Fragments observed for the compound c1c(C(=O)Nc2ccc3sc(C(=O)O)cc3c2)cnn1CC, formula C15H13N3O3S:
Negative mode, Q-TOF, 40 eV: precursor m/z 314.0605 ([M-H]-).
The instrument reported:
270.071	673
242.038	122
175.000	42
174.004	162
148.022	530
147.015	1000
67.030	195
Collision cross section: 256.8
